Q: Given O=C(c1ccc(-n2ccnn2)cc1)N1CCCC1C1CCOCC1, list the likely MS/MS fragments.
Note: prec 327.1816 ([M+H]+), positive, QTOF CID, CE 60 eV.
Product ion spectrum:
```text
74.016,5 = C6H2+
75.024,27 = C6H3+
76.031,14 = C6H4+
77.038,3 = C6H5+
89.039,100 = C7H5+
90.035,4 = C6H4N+
104.026,53
116.050,93 = C8H6N+
144.046,58 = C9H6NO+
145.064,28 = C10H9O+
```
CCS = 181.2
